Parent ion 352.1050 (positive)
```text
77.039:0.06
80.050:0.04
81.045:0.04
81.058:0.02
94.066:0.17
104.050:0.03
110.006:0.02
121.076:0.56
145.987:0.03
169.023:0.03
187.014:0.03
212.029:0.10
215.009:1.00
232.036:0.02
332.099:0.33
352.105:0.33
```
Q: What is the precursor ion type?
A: [M+H]+
Q: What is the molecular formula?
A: C15H15F2N5OS
Q: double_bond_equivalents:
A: 10
Q: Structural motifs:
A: amide; thiophene; pyrazole
Q: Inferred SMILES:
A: Cn1nc(C(F)F)c2cc(C(=O)NC3CCc4[nH]ncc4C3)sc21
Q: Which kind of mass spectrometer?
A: Bruker timsTOF Pro 2
Q: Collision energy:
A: stepped 20/40/60 eV
Q: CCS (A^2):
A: 191.5
